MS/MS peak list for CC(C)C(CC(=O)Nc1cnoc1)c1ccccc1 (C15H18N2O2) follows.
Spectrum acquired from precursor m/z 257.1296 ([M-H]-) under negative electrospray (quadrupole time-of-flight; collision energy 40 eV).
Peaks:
229.134	6	C14H17N2O-
130.052	13
130.043	12	C9H6O-
117.072	5	C9H9-
111.020	15	C4H3N2O2-
97.019	12
95.035	7
95.027	20	C4H3N2O-
83.026	100	C3H3N2O-
CCS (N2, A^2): 163.3
